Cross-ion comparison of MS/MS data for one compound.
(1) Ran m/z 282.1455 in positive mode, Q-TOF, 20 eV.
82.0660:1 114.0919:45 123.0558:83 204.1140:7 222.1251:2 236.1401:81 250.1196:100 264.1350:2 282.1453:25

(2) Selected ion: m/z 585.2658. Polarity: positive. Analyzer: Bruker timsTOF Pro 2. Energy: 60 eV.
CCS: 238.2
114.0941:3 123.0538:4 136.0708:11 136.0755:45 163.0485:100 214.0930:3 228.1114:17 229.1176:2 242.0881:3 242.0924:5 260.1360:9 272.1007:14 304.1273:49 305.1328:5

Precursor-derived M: 281.1382 from 282.1455 as [M+H]+; 281.1383 from 585.2658 as [2M+Na]+.
What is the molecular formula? C13H19N3O4. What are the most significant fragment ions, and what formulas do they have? from the [M+H]+ precursor, 250.1196 C12H16N3O3+; 236.1401 C12H18N3O2+; 204.1140 C11H14N3O+; 123.0558 C6H7N2O+; 114.0919 C6H12NO+. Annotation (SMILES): COCC1(C(=O)O)CCCN1C(=O)c1cc(C)n(C)n1.
